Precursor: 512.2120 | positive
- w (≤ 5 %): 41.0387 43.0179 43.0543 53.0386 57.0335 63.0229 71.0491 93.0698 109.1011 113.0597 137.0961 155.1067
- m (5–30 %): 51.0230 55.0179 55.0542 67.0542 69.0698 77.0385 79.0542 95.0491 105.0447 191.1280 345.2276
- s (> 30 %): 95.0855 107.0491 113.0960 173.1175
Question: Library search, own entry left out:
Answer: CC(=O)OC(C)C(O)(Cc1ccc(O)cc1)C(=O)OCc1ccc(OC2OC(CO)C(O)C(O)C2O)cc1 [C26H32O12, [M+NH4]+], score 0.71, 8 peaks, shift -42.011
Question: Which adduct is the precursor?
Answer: [M+NH4]+
Question: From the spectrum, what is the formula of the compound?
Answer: C24H30O11
Question: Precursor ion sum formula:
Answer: C24H34NO11+
Question: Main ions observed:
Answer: 107.0491 C7H7O+; 95.0855 C7H11+; 77.0385 C6H5+; 67.0542 C5H7+; 51.0230 C4H3+
Question: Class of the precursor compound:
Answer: Carbohydrates and carbohydrate conjugates
Question: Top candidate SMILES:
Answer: CC(O)C(O)(Cc1ccc(O)cc1)C(=O)OCc1ccc(OC2OC(CO)C(O)C(O)C2O)cc1
Question: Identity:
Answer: challenge-204
Question: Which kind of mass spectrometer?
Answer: Orbitrap ID-X, MSn scans merged into one pseudo-MS2
Question: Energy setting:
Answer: NCE 15/20/40/60 merged
